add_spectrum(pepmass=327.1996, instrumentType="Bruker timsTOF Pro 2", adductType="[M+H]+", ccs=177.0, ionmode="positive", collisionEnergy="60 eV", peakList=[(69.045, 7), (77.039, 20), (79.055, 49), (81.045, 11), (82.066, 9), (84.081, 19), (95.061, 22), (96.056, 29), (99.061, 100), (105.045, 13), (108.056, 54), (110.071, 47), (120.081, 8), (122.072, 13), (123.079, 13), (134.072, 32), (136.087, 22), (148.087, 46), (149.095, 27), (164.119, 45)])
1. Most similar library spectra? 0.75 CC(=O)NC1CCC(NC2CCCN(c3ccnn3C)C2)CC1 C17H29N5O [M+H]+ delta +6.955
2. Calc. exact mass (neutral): 326.1918
3. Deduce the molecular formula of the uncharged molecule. C16H24F2N4O
4. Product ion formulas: 149.095 C10H13O+; 148.087 C8H10N3+; 136.087 C7H10N3+; 110.071 C5H8N3+; 108.056 C5H6N3+; 99.061 C6H8F+; 96.056 C4H6N3+; 79.055 C6H7+
5. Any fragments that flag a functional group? 84.081 = tetrahydropyridinium (piperidine type)
6. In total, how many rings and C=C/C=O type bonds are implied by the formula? 6
7. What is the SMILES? Cn1nccc1N1CCCC(NC(=O)C2CCCC(F)(F)C2)C1
8. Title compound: 3,3-difluoro-N-[1-(1-methyl-1H-pyrazol-5-yl)piperidin-3-yl]cyclohexane-1-carboxamide
